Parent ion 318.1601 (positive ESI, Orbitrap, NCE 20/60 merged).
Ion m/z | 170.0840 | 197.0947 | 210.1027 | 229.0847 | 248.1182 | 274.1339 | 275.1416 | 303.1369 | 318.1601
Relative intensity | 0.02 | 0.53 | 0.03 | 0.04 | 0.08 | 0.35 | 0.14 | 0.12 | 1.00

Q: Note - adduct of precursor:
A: [M+H]+
Q: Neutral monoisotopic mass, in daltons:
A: 317.1528
Q: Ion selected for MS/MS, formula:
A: C20H20N3O+
Q: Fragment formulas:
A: 303.1369 C19H17N3O+; 274.1339 C18H16N3+; 197.0947 C12H11N3+
Q: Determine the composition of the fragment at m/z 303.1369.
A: C19H17N3O+
Q: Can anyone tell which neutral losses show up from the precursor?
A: CH3 (a methyl radical) to 303.1369
Q: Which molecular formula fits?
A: C20H19N3O
Q: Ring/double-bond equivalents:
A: 13
Q: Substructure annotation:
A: methoxy; aniline nitrogen; benzene ring; pyridine
Q: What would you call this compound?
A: 3-(4-methoxyphenyl)-2,5,7-trimethyl-3H-pyrido[4,3,2-de]quinazoline
Q: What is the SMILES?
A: COc1ccc(N2C(C)=Nc3ccc(C)c4nc(C)cc2c34)cc1
